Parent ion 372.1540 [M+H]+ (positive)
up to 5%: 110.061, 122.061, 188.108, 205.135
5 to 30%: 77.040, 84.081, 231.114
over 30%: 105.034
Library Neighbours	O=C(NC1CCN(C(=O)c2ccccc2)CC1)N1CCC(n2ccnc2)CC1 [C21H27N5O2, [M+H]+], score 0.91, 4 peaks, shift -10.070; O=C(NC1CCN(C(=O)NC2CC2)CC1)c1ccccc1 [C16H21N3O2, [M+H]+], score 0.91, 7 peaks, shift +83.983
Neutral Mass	371.1457
Formula	C17H20F3N3O3
Name	N-(1-{2-[(2,2,2-trifluoroethyl)carbamoyl]acetyl}piperidin-4-yl)benzamide
Smiles	O=C(CC(=O)N1CCC(NC(=O)c2ccccc2)CC1)NCC(F)(F)F
Instrument	Bruker timsTOF Pro 2
Collision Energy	40 eV
Ccs	184.0
